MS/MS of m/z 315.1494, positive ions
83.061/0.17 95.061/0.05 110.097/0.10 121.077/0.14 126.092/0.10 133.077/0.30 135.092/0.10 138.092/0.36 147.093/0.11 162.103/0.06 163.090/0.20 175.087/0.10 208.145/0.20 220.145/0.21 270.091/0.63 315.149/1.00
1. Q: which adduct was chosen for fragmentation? [M+H]+
2. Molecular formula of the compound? C13H22N4O3S
3. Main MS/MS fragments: 270.091 C11H16N3O3S+, 138.092 C8H12NO+, 133.077 C8H9N2+
4. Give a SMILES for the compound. CCN1C(=O)CCC(CNS(C)(=O)=O)C1c1nccn1C
5. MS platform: Bruker timsTOF Pro 2
6. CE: stepped 20/40/60 eV
7. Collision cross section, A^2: 165.3
